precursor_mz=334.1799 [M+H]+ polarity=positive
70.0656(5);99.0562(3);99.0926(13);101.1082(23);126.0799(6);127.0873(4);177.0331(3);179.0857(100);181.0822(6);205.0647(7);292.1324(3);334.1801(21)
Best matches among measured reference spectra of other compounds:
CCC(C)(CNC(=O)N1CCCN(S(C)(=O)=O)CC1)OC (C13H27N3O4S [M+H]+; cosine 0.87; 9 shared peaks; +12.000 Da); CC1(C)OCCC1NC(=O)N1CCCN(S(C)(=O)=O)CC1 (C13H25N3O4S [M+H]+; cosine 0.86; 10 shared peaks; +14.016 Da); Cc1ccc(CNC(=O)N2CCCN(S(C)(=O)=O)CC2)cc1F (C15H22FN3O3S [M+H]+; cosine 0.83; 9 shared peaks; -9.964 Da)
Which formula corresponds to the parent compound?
C14H27N3O4S
Q: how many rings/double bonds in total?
3
Functional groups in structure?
sulfonamide, urea
Proposed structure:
CC(C)OC1CC(NC(=O)N2CCCN(S(C)(=O)=O)CC2)C1
Instrument:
Bruker timsTOF Pro 2
Which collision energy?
stepped 20/40/60 eV
Collision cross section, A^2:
170.5
